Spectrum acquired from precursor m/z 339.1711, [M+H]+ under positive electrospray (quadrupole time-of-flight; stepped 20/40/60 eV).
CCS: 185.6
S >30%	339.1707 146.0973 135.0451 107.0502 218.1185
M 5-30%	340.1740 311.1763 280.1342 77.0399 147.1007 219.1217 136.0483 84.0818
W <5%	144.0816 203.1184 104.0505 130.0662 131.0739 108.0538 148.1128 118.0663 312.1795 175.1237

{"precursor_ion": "C20H23N2O3+", "fragments": "311.1763 C19H23N2O2+; 280.1342 C18H18NO2+; 218.1185 C13H16NO2+; 146.0973 C10H12N+; 135.0451 C8H7O2+; 107.0502 C7H7O+; 84.0818 C5H10N+; 77.0399 C6H5+", "formula": "C20H22N2O3", "groups": "carboxylic acid, lactam, tertiary amine, benzene ring", "smiles": "CN(Cc1ccc(C(=O)O)cc1)C1CCCN(c2ccccc2)C1=O"}
